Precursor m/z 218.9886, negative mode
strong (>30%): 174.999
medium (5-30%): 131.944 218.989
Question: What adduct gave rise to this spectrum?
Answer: [M-H]-
Question: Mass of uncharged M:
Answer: 219.9961
Question: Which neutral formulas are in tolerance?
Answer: C7H9O4PS (-0.2 ppm), C8H9ClO3S (-1.0 ppm), C6H5FN2O4S (+2.1 ppm), C9H2ClFN4 (+3.1 ppm); 9 CHNOPSFCl formulas within 5 ppm
Question: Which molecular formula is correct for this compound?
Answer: C8H9ClO3S
Question: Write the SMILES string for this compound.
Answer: CC(C)Oc1cc(C(=O)O)sc1Cl
Question: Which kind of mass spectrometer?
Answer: Orbitrap ID-X
Question: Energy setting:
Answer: NCE 20
